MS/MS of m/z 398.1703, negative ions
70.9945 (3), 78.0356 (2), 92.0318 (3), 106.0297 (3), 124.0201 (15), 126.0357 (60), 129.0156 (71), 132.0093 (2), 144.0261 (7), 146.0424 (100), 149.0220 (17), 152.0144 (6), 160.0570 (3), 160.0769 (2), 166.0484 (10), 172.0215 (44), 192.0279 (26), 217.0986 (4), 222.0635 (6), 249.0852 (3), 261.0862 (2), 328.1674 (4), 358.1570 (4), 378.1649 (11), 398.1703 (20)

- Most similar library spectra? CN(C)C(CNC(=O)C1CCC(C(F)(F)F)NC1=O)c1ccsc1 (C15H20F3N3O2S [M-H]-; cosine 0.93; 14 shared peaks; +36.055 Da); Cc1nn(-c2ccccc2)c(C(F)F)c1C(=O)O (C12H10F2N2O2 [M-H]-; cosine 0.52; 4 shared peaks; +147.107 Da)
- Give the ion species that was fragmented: [M-H]-
- Molecular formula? C19H24F3N3O3
- Key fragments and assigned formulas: 378.1649 C19H22F2N3O3-, 192.0279 C7H5F3NO2-, 172.0215 C7H4F2NO2-, 149.0220 C6H4F3O-, 146.0424 C6H6F2NO-, 129.0156 C6H3F2O-, 126.0357 C6H5FNO-, 124.0201 C6H3FNO-
- Losses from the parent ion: FH (hydrogen fluoride) to 378.1649
- How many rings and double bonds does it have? 8
- SMILES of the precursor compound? COc1ccccc1N1CCC(CNC(=O)C2CCC(C(F)(F)F)NC2=O)C1
- Which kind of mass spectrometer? Bruker timsTOF Pro 2
- Which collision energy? 40 eV
- Collision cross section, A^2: 194.9
